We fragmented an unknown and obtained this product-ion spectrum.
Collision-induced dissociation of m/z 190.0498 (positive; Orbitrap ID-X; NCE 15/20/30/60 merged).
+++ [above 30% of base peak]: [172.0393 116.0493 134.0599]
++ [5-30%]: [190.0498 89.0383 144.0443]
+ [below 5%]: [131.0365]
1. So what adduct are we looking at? [M+H]+
2. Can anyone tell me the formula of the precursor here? C10H8NO3+
3. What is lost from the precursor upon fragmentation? H2O (water) to 172.0393, CH2O2 (formic acid (or H2O + CO)) to 144.0443
4. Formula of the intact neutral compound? C10H7NO3
5. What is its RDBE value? 8
6. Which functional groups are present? carboxylic acid, phenol, benzene ring, pyridine
7. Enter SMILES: O=C(O)c1ccc2cccnc2c1O
